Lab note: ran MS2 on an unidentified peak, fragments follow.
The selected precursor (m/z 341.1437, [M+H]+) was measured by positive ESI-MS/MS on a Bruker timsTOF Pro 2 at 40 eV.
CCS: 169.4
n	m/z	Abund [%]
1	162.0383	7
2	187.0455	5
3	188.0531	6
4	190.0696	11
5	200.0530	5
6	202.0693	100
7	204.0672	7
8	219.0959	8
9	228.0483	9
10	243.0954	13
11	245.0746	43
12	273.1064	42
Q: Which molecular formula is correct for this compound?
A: C18H20N4OS
Q: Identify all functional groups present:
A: amide; benzene ring; piperidine; imidazole; thiazole
Q: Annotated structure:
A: O=C(CCn1ccnc1)N1CCCC(c2nc3ccccc3s2)C1
